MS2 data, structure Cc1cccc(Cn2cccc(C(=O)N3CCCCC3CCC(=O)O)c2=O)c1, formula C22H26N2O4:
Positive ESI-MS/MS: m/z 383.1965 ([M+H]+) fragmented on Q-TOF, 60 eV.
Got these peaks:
[77.0400, 7](C6H5+) [79.0555, 7](C6H7+) [103.0551, 6](C8H7+) [105.0707, 100](C8H9+)
CCS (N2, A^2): 192.2
